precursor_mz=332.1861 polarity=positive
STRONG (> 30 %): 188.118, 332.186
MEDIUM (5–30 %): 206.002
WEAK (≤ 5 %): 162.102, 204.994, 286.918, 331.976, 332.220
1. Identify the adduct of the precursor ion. [M+H]+
2. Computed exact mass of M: 331.1797
3. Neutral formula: C20H21N5
4. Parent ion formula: C20H22N5+
5. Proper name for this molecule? 4-[4-(6-Cyclopropylpyridazin-3-yl)piperazin-1-yl]quinoline
6. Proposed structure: c1ccc2c(N3CCN(c4ccc(C5CC5)nn4)CC3)ccnc2c1
7. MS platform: Orbitrap ID-X
8. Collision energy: NCE 20%
